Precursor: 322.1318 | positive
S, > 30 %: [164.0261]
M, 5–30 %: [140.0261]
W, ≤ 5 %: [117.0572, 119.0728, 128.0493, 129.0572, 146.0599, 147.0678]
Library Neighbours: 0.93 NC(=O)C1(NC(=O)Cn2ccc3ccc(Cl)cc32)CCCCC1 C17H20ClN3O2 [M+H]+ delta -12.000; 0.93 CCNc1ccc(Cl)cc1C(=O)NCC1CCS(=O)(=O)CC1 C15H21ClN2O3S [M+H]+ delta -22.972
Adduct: [M+H]+
Formula: C16H20ClN3O2
Fragments: 164.0261 C9H7ClN+; 140.0261 C7H7ClN+
Smiles: CCNc1ccc(Cl)cc1C(=O)N1CCN(C2CC2)C(=O)C1
Name: 4-[5-chloro-2-(ethylamino)benzoyl]-1-cyclopropylpiperazin-2-one
Instrument: Orbitrap ID-X
Collision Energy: 60% (normalized)
